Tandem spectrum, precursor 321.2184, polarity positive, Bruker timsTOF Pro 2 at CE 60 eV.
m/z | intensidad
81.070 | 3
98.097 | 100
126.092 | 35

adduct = [M+H]+
candidate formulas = C17H33ClO3 (-2.2 ppm), C18H28N2O3 (+3.5 ppm), C16H25FN6 (-4.2 ppm), C15H32N2O3S (-7.0 ppm), C11H25FN8O2 (+8.3 ppm); 16 CHNOPSFCl formulas within 10 ppm
formula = C18H28N2O3
fragments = 126.092 C7H12NO+, 98.097 C6H12N+
smiles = O=C1CCCCCN1CC(=O)N1CC2(CCOCC2)C1C1CC1
